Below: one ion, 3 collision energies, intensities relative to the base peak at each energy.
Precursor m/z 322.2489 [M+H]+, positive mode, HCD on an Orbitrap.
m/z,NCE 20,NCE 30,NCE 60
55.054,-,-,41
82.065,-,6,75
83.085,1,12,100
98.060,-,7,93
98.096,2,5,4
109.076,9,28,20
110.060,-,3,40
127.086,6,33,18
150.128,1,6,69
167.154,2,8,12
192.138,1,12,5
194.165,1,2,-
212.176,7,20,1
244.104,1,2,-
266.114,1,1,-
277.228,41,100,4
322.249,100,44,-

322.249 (C18H32N3O2+) dominates at low energy and 83.085 (C6H11+) at high energy.
Question: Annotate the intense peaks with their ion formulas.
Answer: 277.228 C17H29N2O+; 212.176 C11H22N3O+; 192.138 C12H18NO+; 167.154 C10H19N2+; 150.128 C10H16N+; 127.086 C6H11N2O+; 110.060 C6H8NO+; 109.076 C6H9N2+
Question: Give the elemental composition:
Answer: C18H31N3O2
Question: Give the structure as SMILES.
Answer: NC(=O)C1(N2CCCCC2)CCN(C(=O)C2CCCCC2)CC1
